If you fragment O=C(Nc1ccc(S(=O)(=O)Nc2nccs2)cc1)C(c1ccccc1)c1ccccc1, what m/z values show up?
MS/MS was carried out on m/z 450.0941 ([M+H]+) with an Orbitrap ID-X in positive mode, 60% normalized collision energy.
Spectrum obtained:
S, >30%: 92.0490 [C6H6N+]; 108.0440; 167.0854 [C13H11+]. M, 5-30%: 100.0086 [C3H4N2S+]; 101.0164 [C3H5N2S+]; 140.0162 [C6H6NOS+]; 156.0111 [C6H6NO2S+]; 165.0697 [C13H9+].
